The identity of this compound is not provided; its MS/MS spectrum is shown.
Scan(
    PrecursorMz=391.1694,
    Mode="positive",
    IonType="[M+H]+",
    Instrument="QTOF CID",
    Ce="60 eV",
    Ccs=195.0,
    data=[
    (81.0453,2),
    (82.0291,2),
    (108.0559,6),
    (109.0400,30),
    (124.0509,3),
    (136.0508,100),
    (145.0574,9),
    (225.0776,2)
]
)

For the [M+H]+ case the neutral comes to 391.1694 - 1.0073 = 390.1621 Da.
Elemental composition C18H20F2N6O2 (+1.4 ppm, RDBE 11), picked from 118 formulas within 10 ppm.
Fragment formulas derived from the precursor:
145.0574 C6H7F2N2+, loss of C12H14N4O2
136.0508 C6H6N3O+, loss of C12H15F2N3O
109.0400 C5H5N2O+, loss of C13H16F2N4O
108.0559 C5H6N3+, loss of C13H15F2N3O2
Confirmed: COc1ccccc1NC(=O)c1c(C)n[nH]c1NCc1cnn(CC(F)F)c1 (C18H20F2N6O2).
